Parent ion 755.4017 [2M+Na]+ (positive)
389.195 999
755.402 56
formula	C21H26N4O2
fragments	389.195 C21H26N4NaO2+
instrument	Bruker timsTOF Pro 2
collision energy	20 eV
ccs	275.2
